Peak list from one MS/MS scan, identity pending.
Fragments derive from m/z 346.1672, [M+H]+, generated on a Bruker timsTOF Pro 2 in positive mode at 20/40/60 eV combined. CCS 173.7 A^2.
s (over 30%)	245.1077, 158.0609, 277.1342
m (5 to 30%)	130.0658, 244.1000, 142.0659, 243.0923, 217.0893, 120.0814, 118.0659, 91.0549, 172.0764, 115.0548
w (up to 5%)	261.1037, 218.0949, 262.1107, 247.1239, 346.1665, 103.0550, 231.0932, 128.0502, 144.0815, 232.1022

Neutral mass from [M+H]+: 346.1672 - 1.0073 = 345.1599 Da.
Only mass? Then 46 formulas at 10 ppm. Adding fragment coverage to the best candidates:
C20H19N5O +2.8 ppm, 99%
C16H27NO5S -3.1 ppm, 65%
C12H23N7O3S +4.7 ppm, 74%
C9H21F2N7O5 +7.8 ppm, 80%
The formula C20H19N5O best accounts for the observed fragments, at +2.8 ppm and RDBE 14.
Top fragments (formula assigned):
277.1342 C18H17N2O+, loss of C2H3N3
245.1077 C17H13N2+, loss of C3H7N3O
244.1000 C17H12N2+, loss of C3H8N3O
158.0609 C10H8NO+, loss of C10H12N4
130.0658 C9H8N+, loss of C11H12N4O
Portions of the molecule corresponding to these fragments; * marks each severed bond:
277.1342 *Cc1cccc(NCc2cc3ccccc3nc2OC)c1
245.1077 *Cc1cccc(NCc2cc3ccccc3nc2*)c1
244.1000 *Cc1cccc(NCc2cc3ccccc3nc2*)c1
158.0609 *c1cc2ccccc2nc1OC
Our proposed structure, COc1nc2ccccc2cc1CNc1cccc(Cn2cnnc2)c1, matches the formula C20H19N5O.
